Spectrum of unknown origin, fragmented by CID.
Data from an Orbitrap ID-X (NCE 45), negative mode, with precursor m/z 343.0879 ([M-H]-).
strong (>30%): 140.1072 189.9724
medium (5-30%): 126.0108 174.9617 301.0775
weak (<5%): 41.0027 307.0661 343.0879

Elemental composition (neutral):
C15H21ClN2O3S
Annotation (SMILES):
CC1CCN(C(=O)CCNS(=O)(=O)c2ccc(Cl)cc2)CC1
